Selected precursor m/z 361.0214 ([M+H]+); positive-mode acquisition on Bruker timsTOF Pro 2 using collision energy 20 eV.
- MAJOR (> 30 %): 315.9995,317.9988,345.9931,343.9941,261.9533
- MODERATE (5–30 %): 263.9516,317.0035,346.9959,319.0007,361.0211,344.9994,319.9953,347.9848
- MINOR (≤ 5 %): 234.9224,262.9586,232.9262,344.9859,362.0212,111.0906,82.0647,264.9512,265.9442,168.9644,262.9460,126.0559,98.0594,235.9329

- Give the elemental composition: C13H17BrN2O3S
- Putative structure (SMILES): Cc1cc(S(=O)(=O)N2CCC(C(N)=O)CC2)ccc1Br
